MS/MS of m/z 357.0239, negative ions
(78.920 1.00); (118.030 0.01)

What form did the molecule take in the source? [M-H]-
Proposed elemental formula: C17H15BrN2O2
Precursor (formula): C17H14BrN2O2-
Interpreted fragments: 78.920 Br-
What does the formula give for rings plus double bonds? 11
Proposed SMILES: c1ccc(NC(=O)c2cccc(Br)c2)cc1C(=O)NC1CC1
Instrument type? Bruker timsTOF Pro 2
CE: 60 eV
Collision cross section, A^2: 182.8
